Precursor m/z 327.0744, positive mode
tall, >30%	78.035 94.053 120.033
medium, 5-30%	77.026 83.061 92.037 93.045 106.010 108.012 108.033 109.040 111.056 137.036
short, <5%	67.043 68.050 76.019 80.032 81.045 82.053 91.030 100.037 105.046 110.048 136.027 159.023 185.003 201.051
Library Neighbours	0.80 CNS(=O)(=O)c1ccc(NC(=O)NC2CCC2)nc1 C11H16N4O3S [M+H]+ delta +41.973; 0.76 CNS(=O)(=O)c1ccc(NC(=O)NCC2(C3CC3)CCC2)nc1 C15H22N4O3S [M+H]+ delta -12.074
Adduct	[M+H]+
Candidate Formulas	C10H13F3N4O3S (+3.3 ppm), C8H16ClN6O4P (+3.7 ppm), C20H10N2O3 (-6.2 ppm), C15H18O4S2 (+7.6 ppm), C18H15ClN2S (+8.2 ppm); 90 CHNOPSFCl formulas within 10 ppm
Formula	C10H13F3N4O3S
Fragments	108.012 C2H6NO2S+; 94.053 C5H6N2+; 93.045 C5H5N2+
Smiles	CN(C)S(=O)(=O)c1ccc(NC(=O)NCC(F)(F)F)nc1
Instrument	Bruker timsTOF Pro 2
Collision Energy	60 eV
